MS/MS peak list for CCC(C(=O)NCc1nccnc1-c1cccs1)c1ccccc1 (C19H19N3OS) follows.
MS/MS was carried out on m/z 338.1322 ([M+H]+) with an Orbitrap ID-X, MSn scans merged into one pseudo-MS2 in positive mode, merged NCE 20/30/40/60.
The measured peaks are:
# LARGE [> 30 %]
91.054 [C7H7+]	119.085 [C9H11+]	175.032 [C9H7N2S+]	192.059 [C9H10N3S+]
# MEDIUM [5–30 %]
65.038	97.011	131.060	134.006	152.016	338.132 [C19H20N3OS+]
# SMALL [≤ 5 %]
104.049 [C7H6N+]	122.006
